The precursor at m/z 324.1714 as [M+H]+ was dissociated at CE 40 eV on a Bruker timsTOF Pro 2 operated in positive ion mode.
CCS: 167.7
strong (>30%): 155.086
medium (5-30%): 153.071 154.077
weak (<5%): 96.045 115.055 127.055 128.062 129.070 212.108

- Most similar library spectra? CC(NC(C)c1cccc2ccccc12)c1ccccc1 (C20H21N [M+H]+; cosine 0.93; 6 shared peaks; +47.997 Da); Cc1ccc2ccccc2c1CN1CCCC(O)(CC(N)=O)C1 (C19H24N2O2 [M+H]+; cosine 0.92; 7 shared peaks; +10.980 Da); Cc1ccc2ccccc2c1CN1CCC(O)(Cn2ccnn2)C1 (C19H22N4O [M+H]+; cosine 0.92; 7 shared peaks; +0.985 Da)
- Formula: C19H21N3O2
- Peak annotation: 212.108 C14H14NO+; 155.086 C12H11+; 154.077 C12H10+; 153.071 C12H9+; 129.070 C10H9+
- Does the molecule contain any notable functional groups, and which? urea; benzene ring
- Structure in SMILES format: Cc1cc(CNC(=O)N(C)CCc2cccc3ccccc23)on1
